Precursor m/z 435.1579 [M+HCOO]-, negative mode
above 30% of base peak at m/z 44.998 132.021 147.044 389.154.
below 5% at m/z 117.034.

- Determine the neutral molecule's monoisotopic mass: 390.1613
- What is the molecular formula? C20H26N2O4S
- Suggested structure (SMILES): COc1cccc2cc(C(=O)NCC3(N4CCOCC4)CCSCC3)oc12
- Instrument: Orbitrap ID-X
- Which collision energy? stepped or merged NCE 15/20/60
